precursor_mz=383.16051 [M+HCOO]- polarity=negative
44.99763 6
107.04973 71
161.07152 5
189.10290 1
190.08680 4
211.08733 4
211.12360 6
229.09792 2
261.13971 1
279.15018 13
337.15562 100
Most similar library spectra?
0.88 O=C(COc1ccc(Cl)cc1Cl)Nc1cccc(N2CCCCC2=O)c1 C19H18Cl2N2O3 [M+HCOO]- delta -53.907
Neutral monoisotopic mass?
338.1630
What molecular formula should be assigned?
C20H22N2O3
Formula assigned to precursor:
C21H23N2O5-
Give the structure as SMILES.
Cc1ccc(NC(=O)COc2ccccc2C)cc1NC(=O)C1CC1
MS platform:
Orbitrap ID-X
Energy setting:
merged NCE 15/20/60
